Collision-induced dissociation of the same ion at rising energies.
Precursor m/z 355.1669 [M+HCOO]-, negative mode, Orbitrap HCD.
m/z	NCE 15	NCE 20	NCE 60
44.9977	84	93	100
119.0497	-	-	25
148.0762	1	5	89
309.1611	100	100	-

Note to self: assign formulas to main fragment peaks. 309.1611 C19H21N2O2-, 148.0762 C9H10NO-, 119.0497 C8H7O-. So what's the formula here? C19H22N2O2. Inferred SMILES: Cc1cccc(CCNC(=O)N2CCc3ccc(O)cc3C2)c1.
